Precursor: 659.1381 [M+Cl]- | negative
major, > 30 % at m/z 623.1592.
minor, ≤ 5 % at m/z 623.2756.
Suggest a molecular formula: C28H32O16
Key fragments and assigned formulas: 623.1592 C28H31O16-
Which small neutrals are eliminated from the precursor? ClH (hydrogen chloride) to 623.1592
Any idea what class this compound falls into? Phenylpropanoids and polyketides > Flavonoids > Flavonoid glycosides
NP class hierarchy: Shikimates and Phenylpropanoids > Flavonoids
Detected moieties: phenol, alcohol, methoxy, glycoside, benzene ring
Annotated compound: Isorhamnetin 3-neohesperidoside
Best-matching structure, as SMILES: COc1cc(-c2oc3cc(O)cc(O)c3c(=O)c2OC2OC(CO)C(O)C(O)C2OC2OC(C)C(O)C(O)C2O)ccc1O
Taxa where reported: Calendula officinalis, Zea mays
Which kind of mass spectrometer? Orbitrap ID-X
Energy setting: 20% (normalized)
